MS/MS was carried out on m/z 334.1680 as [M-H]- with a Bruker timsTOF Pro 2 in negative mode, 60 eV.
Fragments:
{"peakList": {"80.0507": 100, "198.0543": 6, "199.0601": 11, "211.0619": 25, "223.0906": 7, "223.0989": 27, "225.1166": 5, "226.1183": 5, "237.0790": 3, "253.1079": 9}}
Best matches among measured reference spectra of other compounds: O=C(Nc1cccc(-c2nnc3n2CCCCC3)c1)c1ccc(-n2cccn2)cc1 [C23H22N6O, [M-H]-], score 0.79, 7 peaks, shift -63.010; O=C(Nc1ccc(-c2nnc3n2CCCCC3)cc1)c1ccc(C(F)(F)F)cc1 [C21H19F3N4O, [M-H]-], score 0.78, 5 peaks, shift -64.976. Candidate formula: C19H21N5O. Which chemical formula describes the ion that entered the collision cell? C19H20N5O-. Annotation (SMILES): c1(-c2nnc3n2CCCCC3)cccc(NC(=O)c2cccn2C)c1.
